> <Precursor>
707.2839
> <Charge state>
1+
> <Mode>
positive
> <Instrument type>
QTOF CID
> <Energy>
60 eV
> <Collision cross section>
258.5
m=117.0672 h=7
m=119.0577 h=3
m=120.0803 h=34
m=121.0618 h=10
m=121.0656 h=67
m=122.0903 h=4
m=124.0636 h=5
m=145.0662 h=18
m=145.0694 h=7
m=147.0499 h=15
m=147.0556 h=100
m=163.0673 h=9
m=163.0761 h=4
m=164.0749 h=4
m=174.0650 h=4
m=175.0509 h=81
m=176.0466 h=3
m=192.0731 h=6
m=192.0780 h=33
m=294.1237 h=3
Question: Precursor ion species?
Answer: [2M+H]+
Question: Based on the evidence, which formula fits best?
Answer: C19H19N3O4
Question: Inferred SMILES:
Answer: Cc1ccccc1C(CC(=O)O)NC(=O)Cn1c(=O)[nH]c2ccccc21
